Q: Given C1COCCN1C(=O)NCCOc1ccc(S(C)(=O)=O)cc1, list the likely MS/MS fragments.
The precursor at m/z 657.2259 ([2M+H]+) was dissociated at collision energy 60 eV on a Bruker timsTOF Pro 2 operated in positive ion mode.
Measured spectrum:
242.0468=0.05 (C10H12NO4S+);
157.0989=0.19 (C7H13N2O2+);
114.0551=1.00 (C5H8NO2+);
88.0760=0.80 (C4H10NO+);
70.0294=0.18 (C3H4NO+)
CCS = 233.1
